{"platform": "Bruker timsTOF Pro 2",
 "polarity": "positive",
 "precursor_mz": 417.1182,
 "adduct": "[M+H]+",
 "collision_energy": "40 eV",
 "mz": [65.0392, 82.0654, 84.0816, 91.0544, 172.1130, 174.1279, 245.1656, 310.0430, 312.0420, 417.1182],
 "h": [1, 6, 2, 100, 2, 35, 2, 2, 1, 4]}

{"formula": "C21H25BrN2O2", "fragments": "174.1279 C12H16N+; 91.0544 C7H7+; 82.0654 C5H8N+", "groups": "amide; tertiary amine; benzene ring; piperidine; aryl bromide", "name": "N-(1-benzylpiperidin-4-yl)-3-(4-bromophenoxy)propanamide", "smiles": "Brc1ccc(OCCC(=O)NC2CCN(Cc3ccccc3)CC2)cc1"}
